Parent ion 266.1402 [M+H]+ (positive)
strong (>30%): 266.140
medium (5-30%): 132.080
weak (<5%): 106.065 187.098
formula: C15H15N5
smiles: Cc1cc(C#N)nc(N2CCCC2c2cccnc2)n1
instrument: Orbitrap ID-X
collision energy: NCE 20%
